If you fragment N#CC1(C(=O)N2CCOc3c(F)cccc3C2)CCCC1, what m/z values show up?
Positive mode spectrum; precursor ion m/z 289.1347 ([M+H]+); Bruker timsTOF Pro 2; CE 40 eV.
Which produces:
67.0546	315
94.0655	358
110.0963	52
123.0559	69
125.0407	44
138.0916	143
165.1028	999
Collision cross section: 164.3
